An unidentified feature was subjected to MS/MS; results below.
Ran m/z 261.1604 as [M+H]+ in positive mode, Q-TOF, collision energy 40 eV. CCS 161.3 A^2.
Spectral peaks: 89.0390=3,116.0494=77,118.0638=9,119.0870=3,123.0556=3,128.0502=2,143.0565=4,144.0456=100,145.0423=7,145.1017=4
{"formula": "C15H20N2O2", "smiles": "CCC(C)(CCO)NC(=O)c1cccc2cc[nH]c12"}
